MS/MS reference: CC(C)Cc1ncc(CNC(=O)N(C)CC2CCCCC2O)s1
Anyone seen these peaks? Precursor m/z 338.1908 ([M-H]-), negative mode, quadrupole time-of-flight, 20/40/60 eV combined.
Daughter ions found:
97.067 | 100; 111.987 | 781; 140.054 | 330; 140.109 | 132; 142.123 | 74; 195.059 | 51; 226.102 | 49; 338.192 | 999
Collision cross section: 190.5
